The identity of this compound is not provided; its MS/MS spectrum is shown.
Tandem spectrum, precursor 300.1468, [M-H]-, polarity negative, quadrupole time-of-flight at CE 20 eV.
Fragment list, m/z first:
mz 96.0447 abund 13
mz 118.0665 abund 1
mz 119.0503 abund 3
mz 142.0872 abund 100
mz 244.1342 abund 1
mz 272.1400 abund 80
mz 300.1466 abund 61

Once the [M-H]- adduct is accounted for, M = 300.1468 + 1.0073 = 301.1541 Da.
10 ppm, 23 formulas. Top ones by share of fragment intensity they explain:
C15H19N5O2 +0.7 ppm, 100%
C12H20FN5O3 -3.1 ppm, 100%
C13H24N3O3P -4.8 ppm, 100%
C14H24ClN3O2 -5.4 ppm, 100%
Coverage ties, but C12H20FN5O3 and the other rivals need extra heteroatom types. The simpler C15H19N5O2 is right (+0.7 ppm; RDBE 9).
Top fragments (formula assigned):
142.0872 C7H12NO2-, loss of C8H6N4
119.0503 C8H7O-, loss of C7H11N5O
96.0447 C5H6NO-, loss of C10H12N4O
Parts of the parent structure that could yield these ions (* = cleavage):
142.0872 *NC(=O)C1CC(OCC)C1
96.0447 *NC(=O)C1CC(*)C1
Solution: 3-ethoxy-N-{[4-(1H-1,2,3,4-tetrazol-5-yl)phenyl]methyl}cyclobutane-1-carboxamide (C15H19N5O2), SMILES CCOC1CC(C(=O)NCc2ccc(-c3nnn[nH]3)cc2)C1.
